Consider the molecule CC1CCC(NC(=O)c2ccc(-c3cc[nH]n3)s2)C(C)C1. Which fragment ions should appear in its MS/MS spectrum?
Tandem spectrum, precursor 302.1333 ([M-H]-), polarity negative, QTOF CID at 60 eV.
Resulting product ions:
HIGH [>30%]: 91.030 115.031 149.018 [C7H5N2S-]
MID [5-30%]: 87.023 94.996 [C5H3S-] 120.004 121.012 148.010 [C7H4N2S-]
